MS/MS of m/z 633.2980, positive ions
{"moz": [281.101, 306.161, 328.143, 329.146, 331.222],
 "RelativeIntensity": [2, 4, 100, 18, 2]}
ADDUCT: [2M+Na]+
FORMULA: C16H20FN3O2
PRECURSOR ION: C32H40F2N6NaO4+
FRAGMENTS: 328.143 C16H20FN3NaO2+
INSTRUMENT: Bruker timsTOF Pro 2
COLLISION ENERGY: 20 eV
CCS: 232.2
